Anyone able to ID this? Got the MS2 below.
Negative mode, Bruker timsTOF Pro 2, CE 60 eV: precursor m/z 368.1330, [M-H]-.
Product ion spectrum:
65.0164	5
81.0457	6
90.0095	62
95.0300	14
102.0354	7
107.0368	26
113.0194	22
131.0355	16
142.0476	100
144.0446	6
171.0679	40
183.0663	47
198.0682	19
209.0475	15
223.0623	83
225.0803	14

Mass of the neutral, [M-H]- basis: 368.1330 + 1.0073 = 369.1403 Da
80 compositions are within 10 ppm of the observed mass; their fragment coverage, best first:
C19H17F2N5O +0.4 ppm, 100%
C17H22F2N3O2P -4.0 ppm, 87%
C18H22ClF2N3O -4.5 ppm, 87%
With C19H17F2N5O, the peak at m/z 183.0663 becomes C10H7N4-; with C17H22F2N3O2P it stays unassigned.
Fragment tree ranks C19H17F2N5O first (+0.4 ppm, RDBE 13).
So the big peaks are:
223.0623 C12H7N4O-, loss of C7H9F2N
209.0475 C11H5N4O-, loss of C8H11F2N
198.0682 C11H8N3O-, loss of C8H8F2N2
183.0663 C10H7N4-, loss of C9H9F2NO
171.0679 C9H7N4-, loss of C10H9F2NO
142.0476 C7H6F2N-, loss of C12H10N4O
113.0194 C6H3F2-, loss of C13H13N5O
Matched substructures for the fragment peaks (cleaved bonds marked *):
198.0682 *C(=O)CCc1c(C)nc2c(*)cnn2c1C
183.0663 *Cc1c(C)nc2c(C#N)cnn2c1C
171.0679 *c1c(C)nc2c(C#N)cnn2c1C
142.0476 *N(C)c1cc(F)ccc1F
Identified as c1cc(F)cc(N(C)C(=O)CCc2c(C)nc3c(C#N)cnn3c2C)c1F (molecular formula C19H17F2N5O).
